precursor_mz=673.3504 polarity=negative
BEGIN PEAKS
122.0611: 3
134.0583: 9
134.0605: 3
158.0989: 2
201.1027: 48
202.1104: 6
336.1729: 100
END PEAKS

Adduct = [2M-H]-
Neutral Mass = 337.1790
Formula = C20H23N3O2
Fragments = 336.1729 C20H22N3O2-; 201.1027 C12H13N2O-; 122.0611 C7H8NO-
Name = N-[(4,6-dimethyl-2-oxo-1,2-dihydropyridin-3-yl)methyl]-1-propyl-1H-indole-3-carboxamide
Smiles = O=c1[nH]c(C)cc(C)c1CNC(=O)c1cn(CCC)c2ccccc12
Instrument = Bruker timsTOF Pro 2
Collision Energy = 20/40/60 eV combined
Ccs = 248.7
